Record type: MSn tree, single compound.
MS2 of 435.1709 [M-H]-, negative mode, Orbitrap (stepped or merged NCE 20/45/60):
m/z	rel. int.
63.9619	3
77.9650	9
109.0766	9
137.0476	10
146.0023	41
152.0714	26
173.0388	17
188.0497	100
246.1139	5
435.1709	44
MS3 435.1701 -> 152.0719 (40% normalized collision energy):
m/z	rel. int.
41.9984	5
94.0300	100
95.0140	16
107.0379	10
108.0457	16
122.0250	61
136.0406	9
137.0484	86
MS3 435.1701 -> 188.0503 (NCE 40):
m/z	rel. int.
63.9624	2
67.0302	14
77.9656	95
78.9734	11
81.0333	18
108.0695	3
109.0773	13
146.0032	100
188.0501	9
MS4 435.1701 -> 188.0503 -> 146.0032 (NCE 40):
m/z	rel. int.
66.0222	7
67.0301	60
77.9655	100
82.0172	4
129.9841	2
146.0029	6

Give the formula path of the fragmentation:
C20H27N4O5S- -(C12H17N3O3S)-> C8H10NO2-
What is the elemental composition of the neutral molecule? C20H28N4O5S. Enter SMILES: c1c(NC(=O)C2CCN(S(=O)(=O)c3cn(C(C)C)cn3)CC2)cc(OC)cc1OC. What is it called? N-(3,5-DIMETHOXYPHENYL)-1-{[1-(PROPAN-2-YL)-1H-IMIDAZOL-4-YL]SULFONYL}PIPERIDINE-4-CARBOXAMIDE.
